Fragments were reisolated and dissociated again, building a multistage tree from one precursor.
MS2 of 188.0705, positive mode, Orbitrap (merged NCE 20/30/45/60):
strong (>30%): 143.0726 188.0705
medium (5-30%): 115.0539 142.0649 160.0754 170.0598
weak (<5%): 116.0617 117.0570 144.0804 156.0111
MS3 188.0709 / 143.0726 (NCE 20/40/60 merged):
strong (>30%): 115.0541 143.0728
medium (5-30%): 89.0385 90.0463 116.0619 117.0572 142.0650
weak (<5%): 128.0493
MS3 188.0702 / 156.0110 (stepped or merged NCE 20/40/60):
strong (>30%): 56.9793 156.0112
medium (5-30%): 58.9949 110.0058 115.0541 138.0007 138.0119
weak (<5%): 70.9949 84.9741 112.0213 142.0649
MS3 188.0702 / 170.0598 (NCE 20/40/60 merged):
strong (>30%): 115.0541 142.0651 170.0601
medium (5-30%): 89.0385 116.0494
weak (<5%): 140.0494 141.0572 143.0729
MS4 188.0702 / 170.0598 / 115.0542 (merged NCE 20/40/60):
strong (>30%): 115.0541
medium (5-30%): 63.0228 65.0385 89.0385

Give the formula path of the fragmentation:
C11H10NO2+, minus CHO2 gives C10H9N+
C11H10NO2+, minus H2O gives C11H8NO+, minus C2HNO gives C9H7+
adduct	[M+H]+
formula	C11H9NO2
smiles	O=C(O)Cc1cnc2ccccc2c1
name	2-(QUINOLIN-3-YL)ACETIC ACID
